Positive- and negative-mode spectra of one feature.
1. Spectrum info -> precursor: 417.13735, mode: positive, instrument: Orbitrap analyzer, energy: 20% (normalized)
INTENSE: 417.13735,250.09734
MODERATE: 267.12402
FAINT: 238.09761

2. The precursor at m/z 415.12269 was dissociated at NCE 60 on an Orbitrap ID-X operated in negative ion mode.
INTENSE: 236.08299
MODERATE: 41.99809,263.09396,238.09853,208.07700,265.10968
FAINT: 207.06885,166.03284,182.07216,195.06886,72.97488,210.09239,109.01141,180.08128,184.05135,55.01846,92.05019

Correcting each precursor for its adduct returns 416.1301 from 417.13735 as [M+H]+; 416.1300 from 415.12269 as [M-H]-.
Q: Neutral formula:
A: C23H20N4O2S
Q: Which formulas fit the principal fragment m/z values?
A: from the [M+H]+ precursor, 267.12402 C15H15N4O+, 250.09734 C15H12N3O+, 238.09761 C14H12N3O+
Q: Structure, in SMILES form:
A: O=C(CSc1ccccc1)N1CCc2nc3cc(-c4ccccc4)[nH]n3c(=O)c2C1
